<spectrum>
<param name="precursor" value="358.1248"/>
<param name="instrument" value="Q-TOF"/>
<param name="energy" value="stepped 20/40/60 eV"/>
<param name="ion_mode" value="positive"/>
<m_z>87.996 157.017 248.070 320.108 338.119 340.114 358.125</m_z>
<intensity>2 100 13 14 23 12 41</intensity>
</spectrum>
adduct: [M+H]+
candidate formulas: C10H15F4N7O3 (+0.8 ppm), C15H18ClF2N5O (+2.0 ppm), C16H21FNO5P (+9.5 ppm); 81 CHNOPSFCl formulas within 10 ppm
formula: C15H18ClF2N5O
fragments: 338.119 C15H18ClFN5O+, 157.017 C6H6ClN2O+
groups: amide; pyrazole; aryl chloride
smiles: Cc1c(Cl)c(C(=O)Nc2cc(C3CCC(F)(F)CC3)n[nH]2)nn1C
